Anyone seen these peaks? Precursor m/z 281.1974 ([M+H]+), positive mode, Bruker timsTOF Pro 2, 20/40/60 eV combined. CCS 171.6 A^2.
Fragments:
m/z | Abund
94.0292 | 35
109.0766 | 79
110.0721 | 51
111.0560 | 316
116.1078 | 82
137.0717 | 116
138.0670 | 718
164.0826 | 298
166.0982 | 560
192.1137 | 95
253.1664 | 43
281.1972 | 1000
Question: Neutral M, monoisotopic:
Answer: 280.1899
Question: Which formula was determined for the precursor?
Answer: C14H25N4O2+
Question: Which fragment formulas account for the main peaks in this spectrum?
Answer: 166.0982 C8H12N3O+; 164.0826 C8H10N3O+; 138.0670 C6H8N3O+; 137.0717 C7H9N2O+; 111.0560 C5H7N2O+
Question: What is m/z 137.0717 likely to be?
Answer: C7H9N2O+
Question: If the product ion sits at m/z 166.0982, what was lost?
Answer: C6H13NO
Question: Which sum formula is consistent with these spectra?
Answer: C14H24N4O2
Question: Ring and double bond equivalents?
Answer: 5
Question: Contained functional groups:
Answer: alcohol; tertiary amine; piperazine; pyrimidine
Question: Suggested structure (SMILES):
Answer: CCOc1cc(N2CCN(C(CC)CO)CC2)ncn1
